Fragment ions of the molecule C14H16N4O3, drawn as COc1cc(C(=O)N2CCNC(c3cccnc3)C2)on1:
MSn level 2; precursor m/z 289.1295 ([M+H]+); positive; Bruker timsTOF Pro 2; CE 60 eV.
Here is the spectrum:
pic 80.0496 / 1.00; pic 106.0655 / 0.30; pic 119.0609 / 0.21; pic 107.0604 / 0.16; pic 84.0683 / 0.13; pic 78.0341 / 0.12; pic 93.0572 / 0.11; pic 83.0607 / 0.09; pic 70.0290 / 0.08; pic 133.0757 / 0.08; pic 126.0183 / 0.08; pic 131.0607 / 0.07; pic 104.0501 / 0.06; pic 83.0006 / 0.06; pic 92.0490 / 0.06; pic 94.0658 / 0.05
